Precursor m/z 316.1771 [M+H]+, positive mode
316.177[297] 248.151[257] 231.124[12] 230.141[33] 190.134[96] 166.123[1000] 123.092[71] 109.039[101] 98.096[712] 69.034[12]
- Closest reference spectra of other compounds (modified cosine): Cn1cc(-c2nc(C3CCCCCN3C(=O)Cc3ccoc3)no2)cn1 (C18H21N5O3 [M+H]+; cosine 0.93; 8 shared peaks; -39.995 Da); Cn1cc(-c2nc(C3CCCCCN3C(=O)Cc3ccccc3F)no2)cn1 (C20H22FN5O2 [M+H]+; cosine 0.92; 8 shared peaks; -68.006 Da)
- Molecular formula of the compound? C16H21N5O2
- What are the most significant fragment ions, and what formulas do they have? 248.151 C12H18N5O+; 230.141 C12H16N5+; 190.134 C11H16N3+; 166.123 C10H16NO+; 123.092 C7H11N2+; 109.039 C5H5N2O+; 98.096 C6H12N+
- Number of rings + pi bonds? 9
- Translate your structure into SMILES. Cn1cc(-c2nc(C3CCCCCN3C(=O)C3CC3)no2)cn1
- MS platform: Orbitrap ID-X
- CE: NCE 15%
